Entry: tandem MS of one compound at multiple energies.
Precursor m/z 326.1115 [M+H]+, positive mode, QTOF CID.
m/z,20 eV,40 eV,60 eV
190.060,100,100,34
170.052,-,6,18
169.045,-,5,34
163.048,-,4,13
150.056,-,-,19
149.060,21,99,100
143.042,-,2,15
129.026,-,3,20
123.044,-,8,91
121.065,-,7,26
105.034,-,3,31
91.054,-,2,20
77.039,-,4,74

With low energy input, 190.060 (C7H7F3N3+) is the prominent product ion; with high energy input, 149.060 (C9H9O2+) is.
Formula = C15H14F3N3O2
Smiles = CN(Cc1ccc2c(c1)OCCO2)c1nccc(C(F)(F)F)n1
